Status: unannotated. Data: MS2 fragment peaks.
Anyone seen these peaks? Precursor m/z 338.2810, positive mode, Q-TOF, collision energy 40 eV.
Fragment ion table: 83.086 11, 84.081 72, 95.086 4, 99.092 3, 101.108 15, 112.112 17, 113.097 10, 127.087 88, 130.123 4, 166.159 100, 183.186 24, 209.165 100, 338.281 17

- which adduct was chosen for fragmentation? [M+H]+
- Which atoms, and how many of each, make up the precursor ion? C19H36N3O2+
- Assign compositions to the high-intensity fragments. 209.165 C12H21N2O+, 183.186 C11H23N2+, 166.159 C11H20N+, 127.087 C6H11N2O+, 84.081 C5H10N+
- Calculated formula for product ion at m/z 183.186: C11H23N2+
- Elemental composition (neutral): C19H35N3O2
- How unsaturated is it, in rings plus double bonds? 4
- Proposed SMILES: CC(NC(=O)NCC1CCCN1C1CCCCC1)C1CCOCC1
- Assigned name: 3-[(1-cyclohexylpyrrolidin-2-yl)methyl]-1-[1-(oxan-4-yl)ethyl]urea
